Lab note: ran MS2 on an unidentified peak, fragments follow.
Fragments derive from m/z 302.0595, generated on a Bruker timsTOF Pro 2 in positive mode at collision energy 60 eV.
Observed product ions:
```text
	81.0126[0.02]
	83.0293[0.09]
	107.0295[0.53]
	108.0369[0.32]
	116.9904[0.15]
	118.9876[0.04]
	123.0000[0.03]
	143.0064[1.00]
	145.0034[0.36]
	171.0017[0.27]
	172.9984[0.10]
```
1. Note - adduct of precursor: [M+H]+
2. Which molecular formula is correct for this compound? C13H13ClFNO4
3. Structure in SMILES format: Cc1cc(C(=O)N2CCOC(C(=O)O)C2)c(Cl)cc1F
4. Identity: 4-(2-chloro-4-fluoro-5-methylbenzoyl)morpholine-2-carboxylic acid
